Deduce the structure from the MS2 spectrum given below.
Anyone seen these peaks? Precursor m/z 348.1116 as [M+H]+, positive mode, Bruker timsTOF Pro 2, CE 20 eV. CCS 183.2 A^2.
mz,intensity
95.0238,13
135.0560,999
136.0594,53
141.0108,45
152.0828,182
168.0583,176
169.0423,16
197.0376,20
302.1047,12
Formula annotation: C17H18ClN3O3
Q: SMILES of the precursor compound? CCC(NC(=O)c1cnn(C2CC2)c1)(C(=O)O)c1ccc(Cl)cc1
